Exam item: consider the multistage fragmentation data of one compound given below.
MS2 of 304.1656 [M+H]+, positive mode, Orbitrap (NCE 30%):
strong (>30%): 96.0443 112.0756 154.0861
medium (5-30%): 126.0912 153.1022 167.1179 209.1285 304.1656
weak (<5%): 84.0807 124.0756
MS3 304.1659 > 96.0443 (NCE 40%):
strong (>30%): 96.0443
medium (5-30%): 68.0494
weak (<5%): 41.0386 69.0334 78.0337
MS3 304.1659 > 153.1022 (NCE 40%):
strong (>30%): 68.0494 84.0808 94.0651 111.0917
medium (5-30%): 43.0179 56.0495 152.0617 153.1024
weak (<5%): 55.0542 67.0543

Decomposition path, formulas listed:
C16H22N3O3+ -(C11H16N2O2)-> C5H6NO+
C16H22N3O3+ -(C8H9NO2)-> C8H13N2O+
1. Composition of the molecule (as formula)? C16H21N3O3
2. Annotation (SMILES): CC(=O)N1CCC(C(=O)N2CC(Oc3ccncc3)C2)CC1
